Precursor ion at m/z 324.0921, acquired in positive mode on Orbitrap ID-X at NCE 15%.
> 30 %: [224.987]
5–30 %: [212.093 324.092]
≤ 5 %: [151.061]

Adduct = [M+H-H2O]+
Formula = C16H15N5O2S
Fragments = 212.093 C11H10N5+
Smiles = Cn1cnc2c(NCC(O)c3ccc(-c4cccs4)o3)ncnc21
